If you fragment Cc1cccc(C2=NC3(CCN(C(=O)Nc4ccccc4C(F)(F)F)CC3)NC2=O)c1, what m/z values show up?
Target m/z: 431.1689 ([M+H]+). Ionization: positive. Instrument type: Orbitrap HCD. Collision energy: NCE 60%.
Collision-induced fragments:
m/z: 242.129 242.093 227.118 199.123 198.091 187.123 182.097 125.071 118.065 97.040 82.065 70.065
rel_int: 6 8 6 29 14 11 6 7 100 7 24 10
ann: [C14H16N3O+] [C13H12N3O2+] [C14H15N2O+] [C13H15N2+] [C13H12NO+] [C12H15N2+] [C13H12N+] [C6H9N2O+] [C8H8N+] [C4H5N2O+] [C5H8N+] [C4H8N+]
